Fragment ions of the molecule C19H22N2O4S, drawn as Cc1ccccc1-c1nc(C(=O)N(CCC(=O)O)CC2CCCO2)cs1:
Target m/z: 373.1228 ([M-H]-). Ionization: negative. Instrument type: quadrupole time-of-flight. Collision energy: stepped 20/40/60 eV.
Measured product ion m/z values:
{373.1239 (0.37)(C19H21N2O4S-)  301.1019 (0.91)(C16H17N2O2S-)  184.0434 (0.06)  174.0385 (1.00)(C10H8NS-)  116.0507 (0.04)(C8H6N-)}
